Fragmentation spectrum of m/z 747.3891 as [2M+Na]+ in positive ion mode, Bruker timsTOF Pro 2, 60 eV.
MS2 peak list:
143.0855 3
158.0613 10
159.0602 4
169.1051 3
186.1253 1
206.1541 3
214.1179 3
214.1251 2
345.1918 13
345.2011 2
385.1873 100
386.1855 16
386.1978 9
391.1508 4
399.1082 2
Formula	C23H26N2O2
Fragments	206.1541 C13H20NO+; 158.0613 C10H8NO+
Groups	amide, alcohol, benzene ring, indole, piperidine
Smiles	Cc1cccc(CC2(O)CCN(C(=O)c3cc4ccc(C)cc4[nH]3)CC2)c1
